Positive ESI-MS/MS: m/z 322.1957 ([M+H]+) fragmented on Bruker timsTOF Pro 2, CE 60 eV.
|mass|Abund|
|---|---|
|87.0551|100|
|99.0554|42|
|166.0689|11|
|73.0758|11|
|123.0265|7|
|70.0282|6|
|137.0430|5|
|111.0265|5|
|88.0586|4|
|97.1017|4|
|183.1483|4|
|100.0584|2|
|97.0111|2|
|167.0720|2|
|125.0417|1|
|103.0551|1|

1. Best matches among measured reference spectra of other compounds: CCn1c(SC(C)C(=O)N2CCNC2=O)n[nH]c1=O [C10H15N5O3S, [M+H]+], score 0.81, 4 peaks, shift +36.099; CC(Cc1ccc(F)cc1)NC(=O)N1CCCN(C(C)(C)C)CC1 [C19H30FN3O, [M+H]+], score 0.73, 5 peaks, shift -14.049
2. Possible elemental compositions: C16H32ClNOS (-2.8 ppm), C17H27N3OS (+2.9 ppm), C9H23F4N7O (-5.0 ppm), C18H28NO2P (+8.3 ppm); 20 CHNOPSFCl formulas within 10 ppm
3. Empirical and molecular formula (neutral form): C17H27N3OS
4. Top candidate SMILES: CC1CCC(NC(=O)NCCN2CCc3sccc3C2)CC1
5. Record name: 1-(4-methylcyclohexyl)-3-(2-{4H,5H,6H,7H-thieno[3,2-c]pyridin-5-yl}ethyl)urea
